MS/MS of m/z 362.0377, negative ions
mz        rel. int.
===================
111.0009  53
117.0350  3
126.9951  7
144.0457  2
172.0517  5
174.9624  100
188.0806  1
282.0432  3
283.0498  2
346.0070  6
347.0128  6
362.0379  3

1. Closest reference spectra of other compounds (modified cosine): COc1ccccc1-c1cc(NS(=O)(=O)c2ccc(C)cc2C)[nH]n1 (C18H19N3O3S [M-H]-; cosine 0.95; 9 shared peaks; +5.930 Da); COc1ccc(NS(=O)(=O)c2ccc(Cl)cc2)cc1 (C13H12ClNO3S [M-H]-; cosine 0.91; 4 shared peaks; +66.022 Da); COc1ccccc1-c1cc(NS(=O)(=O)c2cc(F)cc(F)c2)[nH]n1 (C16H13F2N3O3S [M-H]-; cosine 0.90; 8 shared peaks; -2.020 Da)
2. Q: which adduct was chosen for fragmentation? [M-H]-
3. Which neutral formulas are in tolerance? C15H11F5NO2P (+0.6 ppm), C16H14ClN3O3S (+1.5 ppm), C13H15ClFN3O4S (-1.7 ppm), C21H11ClFNO2 (-3.5 ppm), C21H14ClNOS (-9.6 ppm); 139 CHNOPSFCl formulas within 10 ppm
4. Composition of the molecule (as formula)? C16H14ClN3O3S
5. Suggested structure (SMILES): COc1ccccc1-c1cc(NS(=O)(=O)c2cccc(Cl)c2)[nH]n1
6. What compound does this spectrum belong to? 3-chloro-N-[3-(2-methoxyphenyl)-1H-pyrazol-5-yl]benzene-1-sulfonamide
7. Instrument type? Bruker timsTOF Pro 2
8. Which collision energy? 40 eV
9. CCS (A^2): 182.1
